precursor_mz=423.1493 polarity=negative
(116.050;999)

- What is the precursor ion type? [M-H]-
- neutral_monoisotopic_mass: 424.1569
- Which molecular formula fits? C22H24N4O3S
- Structure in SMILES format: C1(CNC(=O)c2ccnn2-c2ccccc2)CCN(S(=O)(=O)c2ccccc2)CC1
- Instrument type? Bruker timsTOF Pro 2
- Which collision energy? 60 eV
- Collision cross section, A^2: 194.7
